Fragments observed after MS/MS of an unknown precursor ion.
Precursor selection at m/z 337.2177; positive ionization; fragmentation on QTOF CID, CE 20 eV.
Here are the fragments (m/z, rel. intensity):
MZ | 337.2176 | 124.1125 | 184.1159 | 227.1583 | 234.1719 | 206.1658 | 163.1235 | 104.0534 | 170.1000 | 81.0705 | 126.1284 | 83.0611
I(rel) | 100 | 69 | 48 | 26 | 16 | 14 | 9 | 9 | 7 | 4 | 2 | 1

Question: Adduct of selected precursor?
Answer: [M+H]+
Question: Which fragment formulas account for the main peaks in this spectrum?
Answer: 234.1719 C12H20N5+, 227.1583 C12H23N2S+, 184.1159 C10H18NS+, 124.1125 C8H14N+, 104.0534 C4H10NS+
Question: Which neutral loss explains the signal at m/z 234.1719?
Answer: C4H9NS
Question: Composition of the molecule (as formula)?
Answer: C16H28N6S
Question: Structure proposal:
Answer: CC(NCC1(N2CCSCC2)CCCC1)c1nnnn1C1CC1
Question: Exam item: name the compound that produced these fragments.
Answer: [1-(1-cyclopropyl-1H-1,2,3,4-tetrazol-5-yl)ethyl]({[1-(thiomorpholin-4-yl)cyclopentyl]methyl})amine
